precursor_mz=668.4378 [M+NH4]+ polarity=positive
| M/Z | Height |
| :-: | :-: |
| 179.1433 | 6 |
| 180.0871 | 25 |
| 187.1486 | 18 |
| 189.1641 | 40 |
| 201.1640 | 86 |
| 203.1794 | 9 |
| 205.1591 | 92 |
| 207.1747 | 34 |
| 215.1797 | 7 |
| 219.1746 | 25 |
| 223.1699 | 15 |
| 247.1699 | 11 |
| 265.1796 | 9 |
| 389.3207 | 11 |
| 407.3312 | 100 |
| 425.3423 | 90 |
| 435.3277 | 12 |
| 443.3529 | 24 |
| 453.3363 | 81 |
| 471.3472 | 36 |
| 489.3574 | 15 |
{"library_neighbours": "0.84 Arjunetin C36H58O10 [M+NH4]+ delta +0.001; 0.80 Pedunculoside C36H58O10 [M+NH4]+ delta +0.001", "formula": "C36H58O10", "class": "Terpene glycosides", "np_class": "Terpenoids; Triterpenoids", "smiles": "CC1CCC2(C(=O)OC3OC(CO)C(O)C(O)C3O)CCC3(C)C(=CCC4C5(C)CC(O)C(O)C(C)(C)C5CCC43C)C2C1(C)O", "reported_from": "Rubus ellipticus, Rosa laevigata, among others", "instrument": "Orbitrap ID-X", "collision_energy": "NCE 20"}
